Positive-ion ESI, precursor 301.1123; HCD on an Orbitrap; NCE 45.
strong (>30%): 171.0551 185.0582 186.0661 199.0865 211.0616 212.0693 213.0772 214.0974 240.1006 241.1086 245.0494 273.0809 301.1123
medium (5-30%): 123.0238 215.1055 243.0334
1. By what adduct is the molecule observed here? [M+H]+
2. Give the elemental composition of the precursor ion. C15H17N4OS+
3. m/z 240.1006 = C13H12N4O+
4. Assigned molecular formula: C15H16N4OS
5. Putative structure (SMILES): CCOc1ccc(-c2ccc3nnc(SCC)n3n2)cc1
